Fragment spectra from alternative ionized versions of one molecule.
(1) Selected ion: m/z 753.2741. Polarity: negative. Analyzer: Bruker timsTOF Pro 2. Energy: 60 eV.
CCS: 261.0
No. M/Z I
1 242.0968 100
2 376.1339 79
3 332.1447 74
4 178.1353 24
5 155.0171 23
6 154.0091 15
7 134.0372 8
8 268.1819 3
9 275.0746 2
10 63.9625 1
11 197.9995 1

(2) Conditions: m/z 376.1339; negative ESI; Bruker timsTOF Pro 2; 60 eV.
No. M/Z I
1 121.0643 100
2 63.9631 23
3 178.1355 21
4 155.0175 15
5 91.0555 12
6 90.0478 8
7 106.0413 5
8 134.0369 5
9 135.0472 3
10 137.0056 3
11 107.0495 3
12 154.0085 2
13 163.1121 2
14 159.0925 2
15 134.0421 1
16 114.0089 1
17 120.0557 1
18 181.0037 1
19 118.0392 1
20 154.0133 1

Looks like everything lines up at 377.1407 from 753.2741 as [2M-H]-, 377.1412 from 376.1339 as [M-H]- neutral.
{"formula": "C18H23N3O4S", "fragments": "from the [2M-H]- precursor, 376.1339 C18H22N3O4S-; 242.0968 C10H16N3O2S-; 178.1353 C10H16N3-; 155.0171 C7H7O2S-; 154.0091 C5H4N3OS-", "smiles": "Cc1ccc(C(=O)O)cc1S(=O)(=O)Nc1cnn(CC(C)C)c1C1CC1"}
